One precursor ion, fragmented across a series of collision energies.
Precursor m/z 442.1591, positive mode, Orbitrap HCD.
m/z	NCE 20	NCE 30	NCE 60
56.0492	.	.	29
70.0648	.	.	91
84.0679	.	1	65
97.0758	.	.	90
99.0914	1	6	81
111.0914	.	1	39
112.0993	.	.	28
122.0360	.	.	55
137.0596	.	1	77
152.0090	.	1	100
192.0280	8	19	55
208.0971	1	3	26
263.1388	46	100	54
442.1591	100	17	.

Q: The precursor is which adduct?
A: [M+H]+
Q: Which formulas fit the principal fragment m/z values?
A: 263.1388 C14H19N2O3+; 208.0971 C11H14NO3+; 192.0280 C10H7FNS+; 137.0596 C8H9O2+; 112.0993 C6H12N2+; 111.0914 C6H11N2+; 99.0914 C5H11N2+; 97.0758 C5H9N2+
Q: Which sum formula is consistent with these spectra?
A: C23H24FN3O3S
Q: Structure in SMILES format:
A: COc1ccccc1OCC(=O)N1CCN(Cc2nc(-c3ccc(F)cc3)cs2)CC1
